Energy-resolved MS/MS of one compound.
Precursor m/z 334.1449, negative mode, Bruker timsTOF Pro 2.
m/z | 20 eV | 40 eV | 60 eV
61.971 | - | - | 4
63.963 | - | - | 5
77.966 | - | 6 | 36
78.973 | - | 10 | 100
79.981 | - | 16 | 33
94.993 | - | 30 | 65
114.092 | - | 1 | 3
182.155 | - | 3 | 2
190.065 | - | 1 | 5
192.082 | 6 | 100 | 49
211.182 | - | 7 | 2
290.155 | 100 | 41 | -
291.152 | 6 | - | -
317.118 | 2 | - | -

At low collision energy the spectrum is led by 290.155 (C12H24N3O3S-); at high energy, 78.973 (HNO2S-) takes over.
1. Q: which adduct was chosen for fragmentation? [M-H]-
2. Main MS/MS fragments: 290.155 C12H24N3O3S-; 192.082 C6H14N3O2S-; 94.993 H3N2O2S-; 79.981 H2NO2S-; 78.973 HNO2S-; 77.966 NO2S-
3. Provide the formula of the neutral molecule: C13H25N3O5S
4. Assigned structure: OC(=O)C(CC)(CC)C(=O)N1CCCC(CNS(N)(=O)=O)C1
